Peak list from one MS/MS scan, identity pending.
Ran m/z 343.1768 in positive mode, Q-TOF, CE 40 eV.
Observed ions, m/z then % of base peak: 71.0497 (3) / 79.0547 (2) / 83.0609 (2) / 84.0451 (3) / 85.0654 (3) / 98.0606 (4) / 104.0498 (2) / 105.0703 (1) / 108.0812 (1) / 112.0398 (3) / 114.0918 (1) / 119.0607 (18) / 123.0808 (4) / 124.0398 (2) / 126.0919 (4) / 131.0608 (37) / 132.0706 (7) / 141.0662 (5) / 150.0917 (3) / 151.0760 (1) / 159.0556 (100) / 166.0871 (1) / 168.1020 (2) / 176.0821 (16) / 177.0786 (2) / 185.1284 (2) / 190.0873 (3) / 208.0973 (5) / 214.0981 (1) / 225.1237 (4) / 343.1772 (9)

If [M+H]+ is correct, the neutral compound is 343.1768 - 1.0073 = 342.1695 Da.
How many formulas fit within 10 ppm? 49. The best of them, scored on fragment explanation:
C18H22N4O3 +1.0 ppm, 93%
C12H23N8O2P +4.0 ppm, 93%
C11H19FN10O2 +5.5 ppm, 89%
Parsimony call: C18H22N4O3 (+1.0 ppm, RDBE 10) beats C12H23N8O2P, which covers the fragments equally but needs more heteroatom kinds.
Which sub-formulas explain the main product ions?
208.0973 C11H14NO3+, loss of C7H9N3
176.0821 C9H10N3O+, loss of C9H13NO2
159.0556 C9H7N2O+, loss of C9H16N2O2
131.0608 C8H7N2+, loss of C10H16N2O3
119.0607 C7H7N2+, loss of C11H16N2O3
Cleavage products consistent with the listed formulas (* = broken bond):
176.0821 *NC(=O)Cn1cnc2ccccc21
159.0556 *C(=O)Cn1cnc2ccccc21
131.0608 *Cn1cnc2ccccc21
119.0607 *n1cnc2ccccc21
Compound: O=C(Cn1cnc2ccccc21)NC1CCC(=O)NC1C1CCCO1; Formula: C18H22N4O3
